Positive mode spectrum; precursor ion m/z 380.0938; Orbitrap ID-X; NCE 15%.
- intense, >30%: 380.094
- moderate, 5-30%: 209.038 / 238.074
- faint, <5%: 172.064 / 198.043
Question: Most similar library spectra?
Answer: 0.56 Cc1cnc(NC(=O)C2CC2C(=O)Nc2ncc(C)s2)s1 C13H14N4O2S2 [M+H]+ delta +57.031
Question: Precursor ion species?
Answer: [M+H]+
Question: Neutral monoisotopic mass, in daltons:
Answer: 379.0870
Question: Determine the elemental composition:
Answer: C16H18ClN5O2S
Question: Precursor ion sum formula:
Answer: C16H19ClN5O2S+
Question: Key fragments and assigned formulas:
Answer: 238.074 C11H13ClN3O+, 209.038 C9H9N2O2S+
Question: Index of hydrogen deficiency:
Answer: 10
Question: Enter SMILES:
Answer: Cc1cnc2n(c1=O)C(CC(=O)N1CC(Cn3cc(Cl)cn3)C1)CS2
